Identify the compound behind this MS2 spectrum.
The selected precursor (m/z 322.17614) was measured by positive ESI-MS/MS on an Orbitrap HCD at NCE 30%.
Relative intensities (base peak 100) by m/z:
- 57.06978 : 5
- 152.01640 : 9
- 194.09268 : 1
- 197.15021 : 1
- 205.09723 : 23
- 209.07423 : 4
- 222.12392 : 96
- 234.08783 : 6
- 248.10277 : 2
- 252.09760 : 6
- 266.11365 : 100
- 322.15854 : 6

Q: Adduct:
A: [M+H]+
Q: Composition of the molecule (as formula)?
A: C16H23N3O4
Q: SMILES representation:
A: COC(=O)c1ccc(N2CCC(NC(=O)OC(C)(C)C)C2)nc1
